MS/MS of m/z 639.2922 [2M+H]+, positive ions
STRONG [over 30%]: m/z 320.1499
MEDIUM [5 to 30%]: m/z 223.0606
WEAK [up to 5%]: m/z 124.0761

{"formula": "C17H21NO5", "precursor_ion": "C34H43N2O10+", "rdbe": "8", "smiles": "c1(OCC)cc(C(=O)N2CCC(=C)CC2)ccc1OCC(=O)O", "instrument": "Bruker timsTOF Pro 2", "collision_energy": "40 eV", "ccs": "242.8"}
